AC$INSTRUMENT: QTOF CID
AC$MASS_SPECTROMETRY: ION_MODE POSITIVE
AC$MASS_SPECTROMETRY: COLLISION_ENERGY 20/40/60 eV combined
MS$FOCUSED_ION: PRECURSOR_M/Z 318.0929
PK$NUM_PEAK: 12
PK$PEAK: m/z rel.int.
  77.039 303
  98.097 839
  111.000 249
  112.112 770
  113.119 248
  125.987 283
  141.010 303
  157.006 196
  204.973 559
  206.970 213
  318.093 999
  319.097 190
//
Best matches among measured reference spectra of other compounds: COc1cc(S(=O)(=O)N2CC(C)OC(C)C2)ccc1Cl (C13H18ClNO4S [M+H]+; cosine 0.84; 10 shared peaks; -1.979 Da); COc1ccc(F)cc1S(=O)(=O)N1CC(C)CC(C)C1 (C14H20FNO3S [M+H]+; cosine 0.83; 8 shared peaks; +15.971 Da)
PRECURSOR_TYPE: [M+H]+
Candidate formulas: C14H20ClNO3S (+1.2 ppm), C8H21ClN5O2PS (+4.5 ppm), C10H22Cl2N3O2P (+9.3 ppm), C11H24ClNO3S2 (-9.4 ppm); 61 CHNOPSFCl formulas within 10 ppm
Top-ranked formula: C14H20ClNO3S
Candidate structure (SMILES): COc1cc(S(=O)(=O)N2CC(C)CC(C)C2)ccc1Cl
